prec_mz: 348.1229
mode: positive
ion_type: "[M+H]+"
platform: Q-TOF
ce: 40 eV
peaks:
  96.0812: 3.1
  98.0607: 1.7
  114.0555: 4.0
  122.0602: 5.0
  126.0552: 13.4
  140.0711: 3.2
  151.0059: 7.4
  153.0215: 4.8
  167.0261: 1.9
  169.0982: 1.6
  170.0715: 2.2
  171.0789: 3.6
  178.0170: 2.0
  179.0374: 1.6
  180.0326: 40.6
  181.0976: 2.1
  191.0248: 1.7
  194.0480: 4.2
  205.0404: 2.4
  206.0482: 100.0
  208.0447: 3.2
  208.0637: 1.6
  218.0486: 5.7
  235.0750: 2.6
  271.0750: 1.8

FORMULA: C16H18ClN5O2
FRAGMENTS: 206.0482 C10H9ClN3+; 180.0326 C8H7ClN3+; 126.0552 C6H8NO2+
SMILES: CNC(=O)C1CC(=O)N(C2CN(c3ncc(Cl)c(C)c3C#N)C2)C1
